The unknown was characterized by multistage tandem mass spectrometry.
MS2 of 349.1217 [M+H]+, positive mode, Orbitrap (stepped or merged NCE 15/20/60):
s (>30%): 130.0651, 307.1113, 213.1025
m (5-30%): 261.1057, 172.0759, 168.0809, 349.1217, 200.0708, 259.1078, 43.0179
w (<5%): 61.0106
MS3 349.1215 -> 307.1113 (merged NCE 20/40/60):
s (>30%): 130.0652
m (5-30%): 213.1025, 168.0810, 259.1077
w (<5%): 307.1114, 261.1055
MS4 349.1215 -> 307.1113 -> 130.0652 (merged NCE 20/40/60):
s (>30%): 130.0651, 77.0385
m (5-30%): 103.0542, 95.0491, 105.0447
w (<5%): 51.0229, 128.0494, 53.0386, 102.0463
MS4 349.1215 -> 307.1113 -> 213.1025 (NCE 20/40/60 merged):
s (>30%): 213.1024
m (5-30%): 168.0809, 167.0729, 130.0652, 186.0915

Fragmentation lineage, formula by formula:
C17H21N2O4S+ -(C2H2O)-> C15H19N2O3S+ -(C6H11NO3S)-> C9H8N+
C17H21N2O4S+ -(C2H2O)-> C15H19N2O3S+ -(C2H6O2S)-> C13H13N2O+
- Elemental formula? C17H20N2O4S
- Name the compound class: Organic acids and derivatives > Carboxylic acids and derivatives > Amino acids, peptides, and analogues
- Name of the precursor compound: EiM08-11071
- Predicted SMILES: CSCCC(NC(=O)Cn1cc(C(C)=O)c2ccccc21)C(=O)O
